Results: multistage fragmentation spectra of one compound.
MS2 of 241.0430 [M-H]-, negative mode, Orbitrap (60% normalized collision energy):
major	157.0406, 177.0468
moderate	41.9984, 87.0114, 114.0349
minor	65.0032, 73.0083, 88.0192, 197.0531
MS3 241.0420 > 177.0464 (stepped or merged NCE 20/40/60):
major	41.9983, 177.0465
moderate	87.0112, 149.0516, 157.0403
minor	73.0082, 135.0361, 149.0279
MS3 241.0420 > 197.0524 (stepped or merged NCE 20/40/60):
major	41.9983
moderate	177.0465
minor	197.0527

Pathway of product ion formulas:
C10H7F2N2O3- -(CHFO2)-> C9H6FN2O-
C10H7F2N2O3- -(CO2)-> C9H7F2N2O-
Formula	C10H8F2N2O3
Smiles	O=C(O)c1cc(N2CCNC2=O)c(F)cc1F
